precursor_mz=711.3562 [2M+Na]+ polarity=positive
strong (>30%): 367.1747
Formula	C18H24N4O3
Precursor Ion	C36H48N8NaO6+
Fragments	367.1747 C18H24N4NaO3+
Instrument	Bruker timsTOF Pro 2
Collision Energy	20 eV
Ccs	258.8
